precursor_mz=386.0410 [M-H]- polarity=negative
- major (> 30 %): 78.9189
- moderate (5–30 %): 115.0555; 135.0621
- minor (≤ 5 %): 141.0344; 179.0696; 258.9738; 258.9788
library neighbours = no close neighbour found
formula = C16H19BrFNO4
precursor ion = C16H18BrFNO4-
smiles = CC(Cc1ccc(F)c(Br)c1)C(=O)N1CCOC(CC(=O)O)C1
instrument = Bruker timsTOF Pro 2
collision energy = 60 eV
ccs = 182.6
